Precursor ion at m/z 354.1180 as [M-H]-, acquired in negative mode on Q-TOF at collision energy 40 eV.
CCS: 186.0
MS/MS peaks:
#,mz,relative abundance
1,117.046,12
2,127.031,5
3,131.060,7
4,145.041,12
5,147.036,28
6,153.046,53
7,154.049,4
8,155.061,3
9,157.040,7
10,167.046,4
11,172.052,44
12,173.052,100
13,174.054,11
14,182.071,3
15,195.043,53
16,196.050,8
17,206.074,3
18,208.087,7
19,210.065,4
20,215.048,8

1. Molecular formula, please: C15H16F3N5O2
2. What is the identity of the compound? 1-(oxolan-3-yl)-N-{2-[(2,2,2-trifluoroethyl)amino]phenyl}-1H-1,2,3-triazole-4-carboxamide
3. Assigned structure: O=C(Nc1ccccc1NCC(F)(F)F)c1cn(C2CCOC2)nn1
